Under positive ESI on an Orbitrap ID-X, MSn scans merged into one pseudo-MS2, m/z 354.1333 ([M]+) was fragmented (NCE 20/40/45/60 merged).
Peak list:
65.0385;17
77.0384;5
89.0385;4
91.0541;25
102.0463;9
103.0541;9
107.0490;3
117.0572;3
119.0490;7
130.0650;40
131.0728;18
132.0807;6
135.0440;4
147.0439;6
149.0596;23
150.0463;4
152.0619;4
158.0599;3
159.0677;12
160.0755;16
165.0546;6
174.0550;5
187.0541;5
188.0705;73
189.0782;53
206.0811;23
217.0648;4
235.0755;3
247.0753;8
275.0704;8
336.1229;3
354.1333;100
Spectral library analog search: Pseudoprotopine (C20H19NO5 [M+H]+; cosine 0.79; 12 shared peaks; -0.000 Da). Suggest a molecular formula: C20H20NO5+. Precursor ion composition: C20H20NO5+. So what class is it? Alkaloids and derivatives / Protoberberine alkaloids and derivatives. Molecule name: Hydroprotopine. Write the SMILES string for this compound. C[N+]12CCc3cc4c(cc3C1(O)Cc1ccc3c(c1C2)OCO3)OCO4.
